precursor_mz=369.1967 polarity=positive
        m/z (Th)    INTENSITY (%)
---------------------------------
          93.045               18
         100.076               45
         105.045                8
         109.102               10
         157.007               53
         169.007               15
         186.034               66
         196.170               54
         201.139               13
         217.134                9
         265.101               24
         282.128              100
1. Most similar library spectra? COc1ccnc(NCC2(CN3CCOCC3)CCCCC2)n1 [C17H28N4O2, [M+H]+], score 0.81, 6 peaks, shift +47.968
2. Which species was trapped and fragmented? [M+H]+
3. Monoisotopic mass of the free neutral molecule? 368.1882
4. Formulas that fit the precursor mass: C15H33N2O4PS (-1.2 ppm), C17H34ClO4P (+3.0 ppm), C17H28N4O3S (+3.3 ppm), C20H30FO3P (-6.1 ppm), C18H31ClF2O3 (-9.7 ppm); 52 CHNOPSFCl formulas within 10 ppm
5. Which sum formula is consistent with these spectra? C17H28N4O3S
6. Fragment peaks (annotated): 282.128 C13H20N3O2S+, 265.101 C13H17N2O2S+, 201.139 C13H17N2+, 196.170 C12H22NO+, 169.007 C6H5N2O2S+, 157.007 C5H5N2O2S+, 100.076 C5H10NO+, 93.045 C5H5N2+
7. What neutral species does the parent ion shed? C4H9NO (morpholine) to 282.128
8. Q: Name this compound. 2-[({1-[(morpholin-4-yl)methyl]cyclohexyl}methyl)amino]pyridine-3-sulfonamide
9. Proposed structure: NS(=O)(=O)c1cccnc1NCC1(CN2CCOCC2)CCCCC1
10. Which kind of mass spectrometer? Bruker timsTOF Pro 2
11. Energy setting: 40 eV
12. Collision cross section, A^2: 181.9
